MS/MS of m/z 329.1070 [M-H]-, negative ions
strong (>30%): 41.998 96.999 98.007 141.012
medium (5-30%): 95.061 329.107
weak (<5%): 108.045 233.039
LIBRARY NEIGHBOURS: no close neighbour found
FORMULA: C16H18N4O2S
FRAGMENTS: 141.012 C5H5N2OS-, 98.007 C4H4NS-, 96.999 C4H3NS-, 95.061 C5H7N2-, 41.998 CNO-
RDBE: 10
SMILES: Cc1cc(C)nn1C(CNC(=O)Nc1cccs1)c1ccco1
INSTRUMENT: Orbitrap ID-X, MSn scans merged into one pseudo-MS2
COLLISION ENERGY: merged NCE 15/20/40/60
